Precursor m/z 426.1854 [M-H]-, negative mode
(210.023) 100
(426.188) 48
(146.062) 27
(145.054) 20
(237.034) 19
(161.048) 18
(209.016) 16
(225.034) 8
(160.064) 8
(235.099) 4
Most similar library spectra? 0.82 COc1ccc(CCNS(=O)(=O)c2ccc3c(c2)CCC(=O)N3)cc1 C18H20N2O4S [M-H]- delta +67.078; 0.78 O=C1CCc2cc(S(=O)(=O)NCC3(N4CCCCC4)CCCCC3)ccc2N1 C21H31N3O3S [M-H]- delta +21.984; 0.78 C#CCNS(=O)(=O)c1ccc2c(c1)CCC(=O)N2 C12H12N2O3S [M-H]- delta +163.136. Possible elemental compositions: C23H29N3O3S (-0.7 ppm), C21H23F2N7O (-1.3 ppm), C17H32Cl2FN5O2 (+2.3 ppm); 122 CHNOPSFCl formulas within 10 ppm. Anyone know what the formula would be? C23H29N3O3S. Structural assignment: C1CC(C)CCN1C(CNS(=O)(=O)c1ccc2c(c1)CCC(=O)N2)c1ccccc1. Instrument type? Bruker timsTOF Pro 2. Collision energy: 40 eV. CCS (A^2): 210.2.
